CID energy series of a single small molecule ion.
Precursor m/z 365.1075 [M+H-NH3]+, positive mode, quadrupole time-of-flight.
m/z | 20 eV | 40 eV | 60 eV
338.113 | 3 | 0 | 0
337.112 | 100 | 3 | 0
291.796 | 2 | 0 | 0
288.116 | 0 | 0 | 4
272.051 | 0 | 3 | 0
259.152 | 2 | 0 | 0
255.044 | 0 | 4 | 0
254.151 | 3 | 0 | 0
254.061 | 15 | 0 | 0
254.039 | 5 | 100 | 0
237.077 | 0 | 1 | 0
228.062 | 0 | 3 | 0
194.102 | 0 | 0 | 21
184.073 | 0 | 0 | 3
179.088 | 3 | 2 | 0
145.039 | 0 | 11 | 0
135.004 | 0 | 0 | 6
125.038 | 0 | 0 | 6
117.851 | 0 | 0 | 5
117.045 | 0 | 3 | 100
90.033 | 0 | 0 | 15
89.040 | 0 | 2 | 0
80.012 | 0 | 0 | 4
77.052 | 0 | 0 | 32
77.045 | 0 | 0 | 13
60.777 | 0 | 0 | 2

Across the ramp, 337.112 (C18H17N4OS+) is the base peak at the low end and 117.045 (C7H5N2+) at the high end.
1. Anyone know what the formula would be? C19H19N5O2S
2. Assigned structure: NC(=O)C1CCCCN1C(=O)c1nc(-c2cccs2)n(-c2ccccc2)n1
